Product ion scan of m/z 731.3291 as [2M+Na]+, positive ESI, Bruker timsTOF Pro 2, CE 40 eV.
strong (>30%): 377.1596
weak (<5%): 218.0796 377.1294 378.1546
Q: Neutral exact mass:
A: 354.1692
Q: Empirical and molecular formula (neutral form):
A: C19H22N4O3
Q: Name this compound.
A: 5-methyl-5-(3-{3-[(2-oxopyrrolidin-1-yl)methyl]phenyl}-1,2,4-oxadiazol-5-yl)piperidin-2-one
Q: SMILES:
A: CC1(c2nc(-c3cccc(CN4CCCC4=O)c3)no2)CCC(=O)NC1
